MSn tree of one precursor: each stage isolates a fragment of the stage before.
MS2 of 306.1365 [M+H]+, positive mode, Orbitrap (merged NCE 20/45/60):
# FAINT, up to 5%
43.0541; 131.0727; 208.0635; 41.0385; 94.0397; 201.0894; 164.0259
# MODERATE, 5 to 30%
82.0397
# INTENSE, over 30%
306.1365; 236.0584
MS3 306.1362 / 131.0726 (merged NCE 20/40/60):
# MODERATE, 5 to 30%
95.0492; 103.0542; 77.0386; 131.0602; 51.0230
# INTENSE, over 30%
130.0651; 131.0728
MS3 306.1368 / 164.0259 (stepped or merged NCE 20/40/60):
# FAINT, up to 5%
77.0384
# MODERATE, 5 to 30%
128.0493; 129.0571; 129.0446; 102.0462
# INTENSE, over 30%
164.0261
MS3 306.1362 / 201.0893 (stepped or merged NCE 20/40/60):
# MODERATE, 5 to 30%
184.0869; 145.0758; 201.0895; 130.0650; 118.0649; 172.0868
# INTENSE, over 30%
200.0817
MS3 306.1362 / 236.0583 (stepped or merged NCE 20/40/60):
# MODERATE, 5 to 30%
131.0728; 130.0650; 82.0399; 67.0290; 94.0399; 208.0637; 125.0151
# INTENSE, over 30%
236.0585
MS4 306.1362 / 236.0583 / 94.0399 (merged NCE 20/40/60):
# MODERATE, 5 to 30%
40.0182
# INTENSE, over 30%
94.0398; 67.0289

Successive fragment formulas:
C16H21ClN3O+, minus C5H10Cl gives C11H11N3O+
C16H21ClN3O+, minus C5H10 gives C11H11ClN3O+, minus C7H7ClO gives C4H4N3+
{"formula": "C16H20ClN3O", "smiles": "C(CC(C)C)Nc1nccn(-c2cccc(Cl)c2C)c1=O"}
